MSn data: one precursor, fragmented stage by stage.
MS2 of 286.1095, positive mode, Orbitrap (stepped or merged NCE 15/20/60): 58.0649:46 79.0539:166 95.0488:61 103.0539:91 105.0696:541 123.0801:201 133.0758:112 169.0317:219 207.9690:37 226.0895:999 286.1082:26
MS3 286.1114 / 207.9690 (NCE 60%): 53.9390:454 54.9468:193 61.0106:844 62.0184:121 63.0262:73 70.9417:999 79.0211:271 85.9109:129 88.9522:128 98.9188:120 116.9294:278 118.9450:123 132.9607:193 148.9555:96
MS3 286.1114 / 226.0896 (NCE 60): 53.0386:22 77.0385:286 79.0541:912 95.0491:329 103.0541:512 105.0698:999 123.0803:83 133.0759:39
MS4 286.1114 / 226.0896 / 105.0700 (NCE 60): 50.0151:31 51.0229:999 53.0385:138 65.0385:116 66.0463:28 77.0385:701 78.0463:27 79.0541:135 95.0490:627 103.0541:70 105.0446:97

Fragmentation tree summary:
C13H20NO4S+, minus C2H4O2 gives C11H16NO2S+, minus C3H7NO2S gives C8H9+
ADDUCT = [M+H]+
FORMULA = C13H19NO4S
SMILES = CCN(CCC(=O)O)S(=O)(=O)c1ccc(C)c(C)c1
